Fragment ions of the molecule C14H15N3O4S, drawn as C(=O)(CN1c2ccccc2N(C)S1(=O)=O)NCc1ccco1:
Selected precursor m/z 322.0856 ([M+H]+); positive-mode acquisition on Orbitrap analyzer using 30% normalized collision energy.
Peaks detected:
* 53.0383=42
* 58.0647=49
* 81.0330=1000
* 133.0643=65
* 133.0757=58
* 134.0677=49
* 195.0195=25
* 197.0375=52
* 213.1020=23
* 237.0302=363
* 322.0836=34
